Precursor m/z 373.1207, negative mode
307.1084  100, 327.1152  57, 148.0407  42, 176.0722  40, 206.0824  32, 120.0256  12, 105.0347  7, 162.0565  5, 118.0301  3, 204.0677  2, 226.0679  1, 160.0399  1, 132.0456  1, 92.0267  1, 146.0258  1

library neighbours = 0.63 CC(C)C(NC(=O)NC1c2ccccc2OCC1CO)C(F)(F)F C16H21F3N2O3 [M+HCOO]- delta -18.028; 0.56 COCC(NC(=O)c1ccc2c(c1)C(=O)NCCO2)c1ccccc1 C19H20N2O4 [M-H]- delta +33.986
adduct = [M+HCOO]-
neutral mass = 328.1223
candidate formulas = C18H17FN2O3 (+0.5 ppm), C12H23Cl2FN4O (-2.4 ppm), C15H18F2N2O4 (-2.9 ppm), C14H21F4O2P (+2.9 ppm), C14H23ClF2O4 (-8.5 ppm); 59 CHNOPSFCl formulas within 10 ppm
formula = C18H17FN2O3
fragments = 327.1152 C18H16FN2O3-; 307.1084 C18H15N2O3-; 206.0824 C11H12NO3-; 176.0722 C10H10NO2-; 148.0407 C8H6NO2-
smiles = CC(O)CNC(=O)c1cccc(OCc2ccc(F)cc2C#N)c1
instrument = Bruker timsTOF Pro 2
collision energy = 20/40/60 eV combined
ccs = 183.8
